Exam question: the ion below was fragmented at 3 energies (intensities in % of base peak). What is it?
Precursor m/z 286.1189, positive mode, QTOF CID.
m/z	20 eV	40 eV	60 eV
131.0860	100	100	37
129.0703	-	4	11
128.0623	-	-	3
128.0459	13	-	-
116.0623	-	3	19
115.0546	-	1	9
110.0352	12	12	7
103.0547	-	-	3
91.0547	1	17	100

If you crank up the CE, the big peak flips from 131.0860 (C10H11+) to 91.0547 (C7H7+).
Question: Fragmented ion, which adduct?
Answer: [M+H]+
Question: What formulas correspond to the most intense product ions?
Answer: 131.0860 C10H11+; 129.0703 C10H9+; 128.0459 C4H6N3O2+; 116.0623 C9H8+; 110.0352 C4H4N3O+; 91.0547 C7H7+
Question: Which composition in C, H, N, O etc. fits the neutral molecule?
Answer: C15H15N3O3
Question: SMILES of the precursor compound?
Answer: O=C(O)c1n[nH]cc1NC(=O)C1CCCc2ccccc21
